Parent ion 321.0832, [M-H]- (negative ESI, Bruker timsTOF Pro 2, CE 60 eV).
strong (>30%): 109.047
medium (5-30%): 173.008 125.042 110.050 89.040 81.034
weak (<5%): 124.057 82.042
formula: C14H15FN4O2S
fragments: 173.008 C7H6FO2S-, 109.047 C7H6F-, 89.040 C7H5-
rdbe: 9
smiles: Cc1cc(F)cc(S(=O)(=O)Nc2ccn(CCCC#N)n2)c1
